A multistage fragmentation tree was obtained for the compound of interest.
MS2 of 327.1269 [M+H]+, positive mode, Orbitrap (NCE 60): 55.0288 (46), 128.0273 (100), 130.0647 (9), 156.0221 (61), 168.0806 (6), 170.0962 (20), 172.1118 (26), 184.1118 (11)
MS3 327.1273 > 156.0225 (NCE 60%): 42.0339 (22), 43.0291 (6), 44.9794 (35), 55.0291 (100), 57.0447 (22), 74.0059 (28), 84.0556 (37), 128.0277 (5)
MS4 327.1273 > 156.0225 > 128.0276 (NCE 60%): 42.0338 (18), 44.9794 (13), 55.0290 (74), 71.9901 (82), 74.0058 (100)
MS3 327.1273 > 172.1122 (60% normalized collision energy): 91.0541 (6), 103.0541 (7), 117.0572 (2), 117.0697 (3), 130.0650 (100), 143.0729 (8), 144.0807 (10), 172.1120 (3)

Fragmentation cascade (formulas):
C17H19N4OS+ -(C12H13N)-> C5H6N3OS+ -(CO)-> C4H6N3S+
C17H19N4OS+ -(C5H5N3OS)-> C12H14N+
Question: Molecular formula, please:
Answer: C17H18N4OS
Question: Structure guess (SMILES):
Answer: Cn1cnnc1SCC(=O)n1c2c(c3ccccc31)CCCC2
